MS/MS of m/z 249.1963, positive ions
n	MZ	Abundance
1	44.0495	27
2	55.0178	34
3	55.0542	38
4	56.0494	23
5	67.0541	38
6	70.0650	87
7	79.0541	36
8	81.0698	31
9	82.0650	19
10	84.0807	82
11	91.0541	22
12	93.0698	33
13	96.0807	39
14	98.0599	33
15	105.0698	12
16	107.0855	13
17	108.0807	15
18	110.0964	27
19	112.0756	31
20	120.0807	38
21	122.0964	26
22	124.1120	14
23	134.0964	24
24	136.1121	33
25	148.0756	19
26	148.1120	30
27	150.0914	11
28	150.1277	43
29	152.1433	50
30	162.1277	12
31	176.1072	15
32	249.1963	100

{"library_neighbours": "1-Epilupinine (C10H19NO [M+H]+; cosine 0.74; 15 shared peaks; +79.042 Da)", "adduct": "[M+H]+", "candidate_formulas": "C15H24N2O (+0.6 ppm), C12H25FN2O2 (-4.0 ppm)", "formula": "C15H24N2O", "fragments": "152.1433 C10H18N+, 150.1277 C10H16N+, 120.0807 C8H10N+, 96.0807 C6H10N+, 84.0807 C5H10N+, 70.0650 C4H8N+, 67.0541 C5H7+, 55.0542 C4H7+", "class": "Lupin alkaloids / Matrine alkaloids", "np_class": "Alkaloids > Lysine alkaloids > Quinolizidine alkaloids", "smiles": "O=C1CCCC2C3CCCN4CCCC(CN12)C34", "name": "Sophoridine", "instrument": "Orbitrap ID-X", "collision_energy": "NCE 75"}
